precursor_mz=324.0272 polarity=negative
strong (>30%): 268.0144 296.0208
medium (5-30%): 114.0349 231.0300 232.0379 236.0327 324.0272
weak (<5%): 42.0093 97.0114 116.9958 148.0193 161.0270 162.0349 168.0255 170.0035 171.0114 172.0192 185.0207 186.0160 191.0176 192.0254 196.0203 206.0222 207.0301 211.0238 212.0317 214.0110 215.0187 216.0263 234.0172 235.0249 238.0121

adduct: [M-H]-
formula: C13H7ClF3N5
groups: benzene ring; pyridine; trifluoromethyl; aryl chloride
smiles: FC(F)(F)c1cc(-c2cncc(-c3nn[nH]n3)c2)ccc1Cl
instrument: Orbitrap ID-X, MSn scans merged into one pseudo-MS2
collision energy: merged NCE 20/30/40/60
